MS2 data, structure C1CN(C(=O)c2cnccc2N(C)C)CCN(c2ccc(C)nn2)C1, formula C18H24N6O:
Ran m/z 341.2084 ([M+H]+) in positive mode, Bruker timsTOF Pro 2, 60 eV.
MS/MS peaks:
65.0388|34
77.0390|38
78.0340|235
79.0415|63
80.0496|85
92.0495|234
93.0447|88
93.0569|112
94.0652|490
95.0603|28
104.0496|53
105.0453|90
106.0526|131
119.0607|143
121.0764|986
149.0716|1000
